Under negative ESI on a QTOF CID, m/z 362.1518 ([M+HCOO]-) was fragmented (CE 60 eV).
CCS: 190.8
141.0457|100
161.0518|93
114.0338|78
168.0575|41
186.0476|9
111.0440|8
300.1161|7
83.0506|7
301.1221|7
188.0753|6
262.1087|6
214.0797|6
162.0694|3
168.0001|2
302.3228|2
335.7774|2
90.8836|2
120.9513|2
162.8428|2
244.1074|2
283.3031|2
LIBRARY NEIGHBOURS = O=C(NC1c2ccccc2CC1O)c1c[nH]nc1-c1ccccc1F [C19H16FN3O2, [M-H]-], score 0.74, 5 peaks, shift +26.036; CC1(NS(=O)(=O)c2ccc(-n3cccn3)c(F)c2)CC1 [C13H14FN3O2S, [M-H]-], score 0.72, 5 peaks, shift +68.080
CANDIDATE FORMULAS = C9H24FN5O4S (+0.9 ppm), C17H20FN3O2 (-1.1 ppm), C12H20F5N3O (+3.0 ppm), C12H23F4N3S (-4.1 ppm), C12H23N5O3S (+4.5 ppm); 30 CHNOPSFCl formulas within 10 ppm
FORMULA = C17H20FN3O2
SMILES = CC(NC(=O)C1CC(C)(O)C1)c1ccc(-n2cccn2)c(F)c1
